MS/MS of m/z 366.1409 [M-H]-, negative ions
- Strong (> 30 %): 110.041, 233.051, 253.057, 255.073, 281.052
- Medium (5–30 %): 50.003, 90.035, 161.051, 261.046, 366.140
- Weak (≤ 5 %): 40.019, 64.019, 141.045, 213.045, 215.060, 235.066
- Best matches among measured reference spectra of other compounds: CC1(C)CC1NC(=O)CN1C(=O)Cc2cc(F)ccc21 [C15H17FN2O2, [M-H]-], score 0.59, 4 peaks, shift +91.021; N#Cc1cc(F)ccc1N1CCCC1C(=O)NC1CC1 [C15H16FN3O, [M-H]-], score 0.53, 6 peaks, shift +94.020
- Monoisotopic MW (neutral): 367.1496
- Which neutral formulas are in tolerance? C16H19F6N3 (-0.4 ppm), C13H26ClF4N3S (+2.6 ppm), C15H21N5O6 (-2.7 ppm), C21H19F2N3O (-3.9 ppm); 35 CHNOPSFCl formulas within 5 ppm
- Molecular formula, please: C21H19F2N3O
- Exercise: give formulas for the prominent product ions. 255.073 C15H9F2N2-; 253.057 C15H7F2N2-; 233.051 C15H6FN2-; 161.051 C9H6FN2-; 110.041 C6H5FN-
- Structure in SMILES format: O=C(c1cnc2ccc(F)cc2c1Nc1cccc(F)c1)N1CCCCC1
- Which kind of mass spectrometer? Orbitrap ID-X, MSn scans merged into one pseudo-MS2
- Energy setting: merged NCE 20/40/45/60
